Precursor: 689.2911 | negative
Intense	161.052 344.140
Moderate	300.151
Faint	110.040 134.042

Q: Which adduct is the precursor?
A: [2M-H]-
Q: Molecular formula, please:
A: C18H20FN3O3
Q: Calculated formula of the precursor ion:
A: C36H39F2N6O6-
Q: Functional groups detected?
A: carboxylic acid, amide, benzene ring, piperidine, pyrazole, aryl fluoride
Q: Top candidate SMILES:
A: O=C(O)CCC1CCCCN1C(=O)c1ccn(-c2cccc(F)c2)n1
Q: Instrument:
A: Bruker timsTOF Pro 2
Q: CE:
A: 60 eV
Q: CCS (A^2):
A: 248.5
